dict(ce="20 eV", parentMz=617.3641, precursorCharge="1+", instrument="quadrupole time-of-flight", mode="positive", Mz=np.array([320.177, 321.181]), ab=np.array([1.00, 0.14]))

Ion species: [2M+Na]+
Neutral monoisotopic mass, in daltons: 297.1875
Formula: C15H27N3OS
Main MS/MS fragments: 320.177 C15H27N3NaOS+
